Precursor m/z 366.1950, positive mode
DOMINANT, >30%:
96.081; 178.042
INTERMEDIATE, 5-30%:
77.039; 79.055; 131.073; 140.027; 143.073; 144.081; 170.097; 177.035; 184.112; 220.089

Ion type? [M+H]+
Determine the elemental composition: C19H28ClN3O2
Assign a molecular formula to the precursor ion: C19H29ClN3O2+
Formula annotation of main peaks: 184.112 C13H14N+, 178.042 C10H9ClN+, 170.097 C12H12N+, 144.081 C10H10N+, 143.073 C10H9N+, 140.027 C7H7ClN+, 96.081 C6H10N+, 79.055 C6H7+
Report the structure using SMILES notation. CC(=O)NC1CCC(Nc2ccc(Cl)c(CN3CCOCC3)c2)CC1
Instrument: Bruker timsTOF Pro 2
Energy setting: 60 eV
Collision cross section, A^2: 181.8
